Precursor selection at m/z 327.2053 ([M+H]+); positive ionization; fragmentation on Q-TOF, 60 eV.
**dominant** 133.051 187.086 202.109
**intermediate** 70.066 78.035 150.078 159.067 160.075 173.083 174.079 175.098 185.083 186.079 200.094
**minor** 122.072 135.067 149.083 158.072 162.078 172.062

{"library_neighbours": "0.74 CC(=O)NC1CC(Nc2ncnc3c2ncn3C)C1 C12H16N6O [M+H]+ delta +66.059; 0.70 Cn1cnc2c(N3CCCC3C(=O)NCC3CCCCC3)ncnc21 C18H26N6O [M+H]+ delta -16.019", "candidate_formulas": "C16H22N8 (+3.9 ppm), C20H26N2O2 (-4.3 ppm), C13H26N8S (-6.4 ppm), C15H26N4O4 (+8.0 ppm); 25 CHNOPSFCl formulas within 10 ppm", "formula": "C16H22N8", "smiles": "CC(C)Cn1cnnc1C1CCCN1c1ncnc2c1cnn2C"}
